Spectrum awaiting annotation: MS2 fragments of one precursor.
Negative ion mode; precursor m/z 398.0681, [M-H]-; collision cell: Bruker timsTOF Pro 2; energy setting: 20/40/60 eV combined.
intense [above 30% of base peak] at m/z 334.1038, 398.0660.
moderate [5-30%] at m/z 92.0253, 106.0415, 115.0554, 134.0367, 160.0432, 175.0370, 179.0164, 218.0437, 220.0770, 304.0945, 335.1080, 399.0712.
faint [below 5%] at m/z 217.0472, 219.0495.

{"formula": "C18H16F3NO4S", "smiles": "O=C(NC1CS(=O)(=O)Cc2ccccc21)c1ccc(OCC(F)(F)F)cc1"}
